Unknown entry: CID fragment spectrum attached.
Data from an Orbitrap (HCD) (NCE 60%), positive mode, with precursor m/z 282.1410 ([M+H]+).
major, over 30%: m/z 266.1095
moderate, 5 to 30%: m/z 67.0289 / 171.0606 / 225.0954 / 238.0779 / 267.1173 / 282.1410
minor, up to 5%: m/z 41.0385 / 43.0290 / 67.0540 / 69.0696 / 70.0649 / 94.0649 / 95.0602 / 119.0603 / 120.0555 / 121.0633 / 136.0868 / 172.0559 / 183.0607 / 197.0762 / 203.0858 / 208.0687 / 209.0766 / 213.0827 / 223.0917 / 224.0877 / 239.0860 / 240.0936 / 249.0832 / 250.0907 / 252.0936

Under [M+H]+, neutral M equals 282.1410 - 1.0073 = 281.1337 Da.
Accurate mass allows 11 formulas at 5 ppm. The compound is C17H16FN3 (+3.2 ppm, 11 rings plus double bonds).
Given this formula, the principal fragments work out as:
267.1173 C16H14FN3+, loss of a methyl radical (CH3)
266.1095 C16H13FN3+, loss of CH4
250.0907 C16H11FN2+, loss of CH6N
239.0860 C14H10FN3+, loss of C3H7
238.0779 C14H9FN3+, loss of C3H8
121.0633 C6H7N3+, loss of C11H10F
Possible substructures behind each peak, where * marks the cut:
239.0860 *c1cc(-c2ccc(F)c3ccccc23)nc(N)n1
238.0779 *c1cc(-c2ccc(F)c3ccccc23)nc(N)n1
What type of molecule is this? Benzenoids > Naphthalenes
Annotation: CC(C)c1cc(-c2ccc(F)c3ccccc23)nc(N)n1, C17H16FN3
